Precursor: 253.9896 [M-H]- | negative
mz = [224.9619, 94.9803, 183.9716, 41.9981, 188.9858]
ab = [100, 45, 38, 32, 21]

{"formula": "C10H7Cl2N3O", "class": "Organoheterocyclic compounds > Diazanaphthalenes > Benzodiazines", "smiles": "O=C1CN2Cc3c(ccc(Cl)c3Cl)NC2=N1", "name": "anagrelide", "instrument": "Orbitrap ID-X", "collision_energy": "NCE 60"}
